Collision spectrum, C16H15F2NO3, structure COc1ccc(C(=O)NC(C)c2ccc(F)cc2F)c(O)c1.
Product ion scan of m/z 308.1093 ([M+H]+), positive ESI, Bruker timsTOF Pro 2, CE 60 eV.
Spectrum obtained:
- high (above 30% of base peak): 101.0395; 151.0399 [C8H7O3+]; 121.0458
- mid (5-30%): 141.0521 [C8H7F2+]; 95.0503; 75.0245; 108.0215; 95.0301
